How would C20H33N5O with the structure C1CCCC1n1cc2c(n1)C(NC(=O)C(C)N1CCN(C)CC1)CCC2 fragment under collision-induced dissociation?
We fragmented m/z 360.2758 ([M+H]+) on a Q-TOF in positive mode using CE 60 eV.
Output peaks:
m/z 70.0665 ; intensité 2 (C4H8N+) / 77.0391 ; intensité 3 / 81.0466 ; intensité 2 (C4H5N2+) / 84.0820 ; intensité 13 (C5H10N+) / 94.0663 ; intensité 21 (C6H8N+) / 98.0847 ; intensité 5 (C5H10N2+) / 104.0504 ; intensité 4 (C7H6N+) / 112.1008 ; intensité 4 (C6H12N2+) / 121.0769 ; intensité 100 (C7H9N2+) / 127.1239 ; intensité 15 (C7H15N2+) / 189.1402 ; intensité 4 (C12H17N2+)
